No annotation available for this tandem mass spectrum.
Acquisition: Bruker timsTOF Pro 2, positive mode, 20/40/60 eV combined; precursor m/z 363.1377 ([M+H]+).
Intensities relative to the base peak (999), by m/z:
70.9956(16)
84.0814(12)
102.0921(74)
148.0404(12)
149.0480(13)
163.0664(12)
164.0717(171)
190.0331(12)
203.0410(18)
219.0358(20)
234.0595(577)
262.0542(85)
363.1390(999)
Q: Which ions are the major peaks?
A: 262.0542 C13H12NO3S+; 234.0595 C12H12NO2S+; 102.0921 C5H12NO+
Q: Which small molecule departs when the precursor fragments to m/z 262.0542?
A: C5H11NO
Q: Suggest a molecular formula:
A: C18H22N2O4S
Q: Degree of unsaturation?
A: 9
Q: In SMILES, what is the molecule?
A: COc1ccc(-c2nc(CC(=O)N3CCOC(C)C3)cs2)cc1OC
